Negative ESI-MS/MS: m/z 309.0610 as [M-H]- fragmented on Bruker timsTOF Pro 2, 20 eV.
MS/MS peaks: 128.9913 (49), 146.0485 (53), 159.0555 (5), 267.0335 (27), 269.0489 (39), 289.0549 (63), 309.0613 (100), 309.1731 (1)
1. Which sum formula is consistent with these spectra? C15H13ClF2N2O
2. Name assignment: N-(5-{[(4-chloro-2-fluorophenyl)methyl]amino}-2-fluorophenyl)acetamide
3. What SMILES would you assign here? c1(F)ccc(NCc2ccc(Cl)cc2F)cc1NC(C)=O
